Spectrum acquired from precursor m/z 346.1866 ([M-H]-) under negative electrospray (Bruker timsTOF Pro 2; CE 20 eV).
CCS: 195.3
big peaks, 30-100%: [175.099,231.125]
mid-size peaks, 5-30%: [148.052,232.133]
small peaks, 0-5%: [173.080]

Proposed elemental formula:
C17H25N5O3
Q: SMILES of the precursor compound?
C=CC(C)ONC(=O)N1CCc2nnc(N3CCCOCC3)cc2C1
